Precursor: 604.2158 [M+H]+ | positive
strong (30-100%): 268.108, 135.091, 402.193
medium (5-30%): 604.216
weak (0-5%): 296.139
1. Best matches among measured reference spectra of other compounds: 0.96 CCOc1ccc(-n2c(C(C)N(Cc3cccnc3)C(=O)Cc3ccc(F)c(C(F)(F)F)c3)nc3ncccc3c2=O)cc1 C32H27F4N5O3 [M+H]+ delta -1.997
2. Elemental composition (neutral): C32H28F3N5O4
3. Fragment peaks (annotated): 402.193 C23H24N5O2+, 268.108 C15H14N3O2+, 135.091 C8H11N2+
4. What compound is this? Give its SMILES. CCOc1ccc(-n2c(C(C)N(Cc3cccnc3)C(=O)Cc3ccc(OC(F)(F)F)cc3)nc3ncccc3c2=O)cc1
5. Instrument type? Orbitrap ID-X
6. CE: 20% (normalized)
